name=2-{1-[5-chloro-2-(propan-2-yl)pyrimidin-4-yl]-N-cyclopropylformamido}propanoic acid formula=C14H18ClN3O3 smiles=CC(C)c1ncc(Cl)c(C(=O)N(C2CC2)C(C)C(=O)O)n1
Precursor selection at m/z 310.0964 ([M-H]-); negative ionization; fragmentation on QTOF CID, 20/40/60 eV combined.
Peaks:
strong (>30%): 155.0382 [C7H8ClN2-] 169.0538
medium (5-30%): 310.0954 [C14H17ClN3O3-] 202.1352 [C12H16N3-] 266.1060 [C13H17ClN3O-] 82.0662 [C5H8N-] 133.0768 [C8H9N2-]
weak (<5%): 117.0462 [C7H5N2-] 238.1128 [C12H17ClN3-] 183.0688 238.0761 [C11H13ClN3O-]
Ion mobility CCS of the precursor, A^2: 183.6
